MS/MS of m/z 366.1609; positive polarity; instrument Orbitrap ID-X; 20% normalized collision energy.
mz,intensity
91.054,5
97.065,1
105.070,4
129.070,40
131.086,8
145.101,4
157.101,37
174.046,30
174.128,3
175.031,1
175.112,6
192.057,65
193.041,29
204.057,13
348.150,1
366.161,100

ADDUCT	[M+H]+
FORMULA	C21H20FN3O2
GROUPS	amide; benzene ring; aryl fluoride
SMILES	O=C(NCC1(c2ccccc2)CCOCC1)c1cc(F)cc2nccnc12
